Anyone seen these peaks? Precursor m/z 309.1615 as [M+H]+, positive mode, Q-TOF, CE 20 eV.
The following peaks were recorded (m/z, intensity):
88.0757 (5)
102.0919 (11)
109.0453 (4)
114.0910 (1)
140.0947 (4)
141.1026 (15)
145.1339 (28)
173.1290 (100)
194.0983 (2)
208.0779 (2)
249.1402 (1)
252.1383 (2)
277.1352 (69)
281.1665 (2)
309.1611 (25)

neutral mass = 308.1536
precursor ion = C16H22FN2O3+
fragments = 277.1352 C15H18FN2O2+; 173.1290 C8H17N2O2+; 145.1339 C7H17N2O+; 141.1026 C7H13N2O+; 140.0947 C7H12N2O+; 109.0453 C7H6F+; 102.0919 C5H12NO+; 88.0757 C4H10NO+
neutral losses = CH4O (methanol) to 277.1352
diagnostic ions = 109.0453 = fluorobenzyl
formula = C16H21FN2O3
rdbe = 7
groups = amide; lactam; methoxy; benzene ring; aryl fluoride
smiles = COCCN1CCCN(C(=O)Cc2ccc(F)cc2)CC1=O
